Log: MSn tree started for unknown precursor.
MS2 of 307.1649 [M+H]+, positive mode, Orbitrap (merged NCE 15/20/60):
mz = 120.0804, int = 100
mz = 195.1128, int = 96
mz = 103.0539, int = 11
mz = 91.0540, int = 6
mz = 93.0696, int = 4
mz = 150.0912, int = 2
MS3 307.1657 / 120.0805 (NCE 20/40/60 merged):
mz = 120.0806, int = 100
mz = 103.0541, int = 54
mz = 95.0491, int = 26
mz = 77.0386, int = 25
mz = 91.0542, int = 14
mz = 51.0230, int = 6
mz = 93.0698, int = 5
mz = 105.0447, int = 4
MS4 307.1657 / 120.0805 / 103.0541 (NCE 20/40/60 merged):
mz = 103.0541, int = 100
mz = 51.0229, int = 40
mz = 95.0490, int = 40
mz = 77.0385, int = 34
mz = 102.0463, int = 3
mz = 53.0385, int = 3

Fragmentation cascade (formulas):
C16H23N2O4+, minus C8H13NO4 gives C8H10N+, minus H3N gives C8H7+
formula	C16H22N2O4
smiles	NC(=O)C(O)C(Cc1ccccc1)NC(=O)OC1CCCC1
